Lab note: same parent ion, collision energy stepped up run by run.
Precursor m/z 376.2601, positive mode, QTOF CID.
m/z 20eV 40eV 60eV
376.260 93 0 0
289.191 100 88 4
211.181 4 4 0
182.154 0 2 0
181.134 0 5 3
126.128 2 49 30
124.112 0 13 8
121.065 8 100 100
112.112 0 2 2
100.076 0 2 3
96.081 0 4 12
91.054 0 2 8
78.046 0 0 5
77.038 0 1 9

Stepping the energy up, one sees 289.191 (C17H25N2O2+) lose its lead to 121.065 (C8H9O+).
Question: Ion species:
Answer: [M+H]+
Question: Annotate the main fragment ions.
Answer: 289.191 C17H25N2O2+, 126.128 C8H16N+, 124.112 C8H14N+, 121.065 C8H9O+, 96.081 C6H10N+
Question: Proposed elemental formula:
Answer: C21H33N3O3
Question: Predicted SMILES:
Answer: COc1ccc(CNC(=O)CN2CCC(CCN3CCOCC3)CC2)cc1
Question: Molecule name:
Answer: N-[(4-methoxyphenyl)methyl]-2-{4-[2-(morpholin-4-yl)ethyl]piperidin-1-yl}acetamide
